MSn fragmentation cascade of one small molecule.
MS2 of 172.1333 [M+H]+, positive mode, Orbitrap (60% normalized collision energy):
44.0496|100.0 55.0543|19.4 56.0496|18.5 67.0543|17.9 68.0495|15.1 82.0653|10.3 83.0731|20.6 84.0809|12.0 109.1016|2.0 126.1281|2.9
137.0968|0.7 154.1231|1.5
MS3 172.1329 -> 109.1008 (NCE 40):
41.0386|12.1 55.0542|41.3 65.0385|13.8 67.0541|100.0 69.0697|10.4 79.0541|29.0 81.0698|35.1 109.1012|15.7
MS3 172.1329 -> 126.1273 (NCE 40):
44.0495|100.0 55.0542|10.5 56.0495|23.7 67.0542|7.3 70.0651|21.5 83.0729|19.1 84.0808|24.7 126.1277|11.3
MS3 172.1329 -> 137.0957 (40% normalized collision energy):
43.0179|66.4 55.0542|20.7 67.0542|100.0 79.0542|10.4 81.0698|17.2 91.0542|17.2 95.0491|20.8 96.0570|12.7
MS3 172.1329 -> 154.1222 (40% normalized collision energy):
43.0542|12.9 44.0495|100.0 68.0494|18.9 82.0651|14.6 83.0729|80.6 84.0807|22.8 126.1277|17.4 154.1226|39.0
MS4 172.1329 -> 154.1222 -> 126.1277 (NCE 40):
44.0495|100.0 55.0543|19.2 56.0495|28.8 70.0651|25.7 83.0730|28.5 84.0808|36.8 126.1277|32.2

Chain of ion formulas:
C9H18NO2+ -(CH5NO2)-> C8H13+
C9H18NO2+ -(CH2O2)-> C8H16N+
C9H18NO2+ -(H5NO)-> C9H13O+
C9H18NO2+ -(H2O)-> C9H16NO+ -(CO)-> C8H16N+
1. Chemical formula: C9H17NO2
2. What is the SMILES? CC(C)(C(=O)O)C1CCCNC1
3. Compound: 2-methyl-2-(piperidin-3-yl)propanoic acid
